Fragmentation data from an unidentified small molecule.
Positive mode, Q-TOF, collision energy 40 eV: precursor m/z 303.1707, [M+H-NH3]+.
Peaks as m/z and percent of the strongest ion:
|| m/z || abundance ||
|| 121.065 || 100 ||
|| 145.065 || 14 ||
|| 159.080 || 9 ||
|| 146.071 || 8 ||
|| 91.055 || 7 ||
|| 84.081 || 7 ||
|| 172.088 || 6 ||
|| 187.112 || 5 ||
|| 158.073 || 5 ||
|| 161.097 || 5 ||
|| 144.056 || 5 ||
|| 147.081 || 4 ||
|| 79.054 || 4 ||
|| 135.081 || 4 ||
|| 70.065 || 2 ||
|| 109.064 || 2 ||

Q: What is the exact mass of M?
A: 319.1896
Q: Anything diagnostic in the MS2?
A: 91.055 = benzyl/tropylium
Q: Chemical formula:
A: C17H25N3O3
Q: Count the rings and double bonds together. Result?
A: 7
Q: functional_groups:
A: amide, imide, methoxy, tertiary amine, urea, benzene ring
Q: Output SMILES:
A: COc1ccc(C2CCCCCN2CCC(=O)NC(N)=O)cc1
Q: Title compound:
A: {3-[2-(4-methoxyphenyl)azepan-1-yl]propanoyl}urea
